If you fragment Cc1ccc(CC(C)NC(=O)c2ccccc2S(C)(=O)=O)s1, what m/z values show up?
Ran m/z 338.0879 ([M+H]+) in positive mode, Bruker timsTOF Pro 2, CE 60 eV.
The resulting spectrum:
strong (>30%): 183.012 111.027 104.026 151.993
medium (5-30%): 81.034 97.011 91.055 109.029 124.034 92.026 80.026 139.058 120.021 121.028 76.031
